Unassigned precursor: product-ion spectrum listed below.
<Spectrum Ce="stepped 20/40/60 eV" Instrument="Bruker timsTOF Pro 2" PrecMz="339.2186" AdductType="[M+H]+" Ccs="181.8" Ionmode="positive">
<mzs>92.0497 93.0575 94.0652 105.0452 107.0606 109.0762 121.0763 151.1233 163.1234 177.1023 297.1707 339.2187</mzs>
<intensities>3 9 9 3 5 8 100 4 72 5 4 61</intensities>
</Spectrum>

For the [M+H]+ case the neutral comes to 339.2186 - 1.0073 = 338.2113 Da.
25 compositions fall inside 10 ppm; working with C20H26N4O (+2.0 ppm; RDBE 10).
Here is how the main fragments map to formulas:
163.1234 C10H15N2+, loss of C10H12N2O
121.0763 C7H9N2+, loss of C13H18N2O
109.0762 C6H9N2+, loss of C14H18N2O
94.0652 C6H8N+, loss of C14H19N3O
93.0575 C6H7N+, loss of C14H20N3O
Matched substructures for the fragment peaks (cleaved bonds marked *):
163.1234 *Cc1ccc(N(C)C(C)C)nc1
The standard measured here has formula C20H26N4O and structure CC(C)N(C)c1ccc(CNc2cccc(NC(=O)C3CC3)c2)cn1.
